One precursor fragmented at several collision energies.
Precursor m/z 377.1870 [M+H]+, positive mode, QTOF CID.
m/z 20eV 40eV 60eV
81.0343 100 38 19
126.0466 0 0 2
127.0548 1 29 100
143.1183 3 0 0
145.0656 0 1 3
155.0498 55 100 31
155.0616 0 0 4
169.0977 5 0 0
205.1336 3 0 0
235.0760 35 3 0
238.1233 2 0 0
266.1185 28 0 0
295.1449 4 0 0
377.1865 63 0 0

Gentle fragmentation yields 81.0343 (C5H5O+) as the main ion, while stronger fragmentation makes 127.0548 (C10H7+) the main ion.
Note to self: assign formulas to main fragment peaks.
266.1185 C17H16NO2+, 235.0760 C16H11O2+, 155.0498 C11H7O+, 127.0548 C10H7+, 81.0343 C5H5O+
Candidate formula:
C23H24N2O3
Chemical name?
N-[(furan-2-yl)methyl]-N-methyl-1-(naphthalene-1-carbonyl)piperidine-4-carboxamide
Output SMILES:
CN(Cc1ccco1)C(=O)C1CCN(C(=O)c2cccc3ccccc23)CC1
